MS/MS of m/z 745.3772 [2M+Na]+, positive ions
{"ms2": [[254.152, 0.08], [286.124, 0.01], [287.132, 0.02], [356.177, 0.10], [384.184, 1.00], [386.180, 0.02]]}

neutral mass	361.1936
formula	C18H27N5OS
groups	amide; thioether; benzene ring
smiles	CCn1nnnc1SCCC(=O)Nc1c(C(C)C)cccc1C(C)C
instrument	Bruker timsTOF Pro 2
collision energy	40 eV
ccs	263.6
